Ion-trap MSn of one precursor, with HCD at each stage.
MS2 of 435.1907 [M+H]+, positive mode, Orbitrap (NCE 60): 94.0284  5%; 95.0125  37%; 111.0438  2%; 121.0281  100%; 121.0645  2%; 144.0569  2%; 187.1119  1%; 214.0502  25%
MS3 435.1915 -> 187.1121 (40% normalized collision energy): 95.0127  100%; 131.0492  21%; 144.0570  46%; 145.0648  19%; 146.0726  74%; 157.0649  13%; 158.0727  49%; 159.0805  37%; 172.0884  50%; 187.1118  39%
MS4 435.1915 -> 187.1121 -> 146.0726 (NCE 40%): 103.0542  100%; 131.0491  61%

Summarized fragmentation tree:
C25H27N2O5+ -(C12H12N2O4)-> C13H15O+ -(C3H5)-> C10H10O+
1. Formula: C25H26N2O5
2. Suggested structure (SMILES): COc1ccc(C2(CNC(=O)c3ccc(NC(=O)c4ccco4)cc3)CCOCC2)cc1
3. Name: JW 55
